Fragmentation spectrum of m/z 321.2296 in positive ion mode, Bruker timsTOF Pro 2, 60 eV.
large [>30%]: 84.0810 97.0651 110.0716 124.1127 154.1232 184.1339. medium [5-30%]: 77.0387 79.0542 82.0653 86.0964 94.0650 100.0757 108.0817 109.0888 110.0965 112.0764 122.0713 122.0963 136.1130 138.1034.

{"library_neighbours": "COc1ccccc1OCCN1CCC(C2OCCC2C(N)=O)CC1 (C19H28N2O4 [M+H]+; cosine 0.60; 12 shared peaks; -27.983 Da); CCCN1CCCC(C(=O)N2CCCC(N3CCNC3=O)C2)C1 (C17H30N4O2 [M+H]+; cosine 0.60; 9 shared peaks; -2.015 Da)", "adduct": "[M+H]+", "formula": "C17H28N4O2", "precursor_ion": "C17H29N4O2+", "smiles": "CC1CN(Cc2nnc(C3CCC3)n2C)CC2(CCOCC2)O1"}
